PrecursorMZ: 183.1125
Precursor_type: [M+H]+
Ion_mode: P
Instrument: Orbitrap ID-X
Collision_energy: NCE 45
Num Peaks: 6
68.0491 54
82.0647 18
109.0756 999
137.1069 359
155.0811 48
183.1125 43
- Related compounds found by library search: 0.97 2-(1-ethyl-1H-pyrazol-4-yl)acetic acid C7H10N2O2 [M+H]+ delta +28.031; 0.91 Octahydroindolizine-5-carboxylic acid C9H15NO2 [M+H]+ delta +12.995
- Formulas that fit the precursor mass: C9H14N2O2 (-1.7 ppm), C4H15ClN6 (+3.0 ppm)
- What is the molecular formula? C9H14N2O2
- SMILES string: CCn1nc(C)c(CC(=O)O)c1C
- Substance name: (1-ethyl-3,5-dimethyl-1H-pyrazol-4-yl)acetic acid
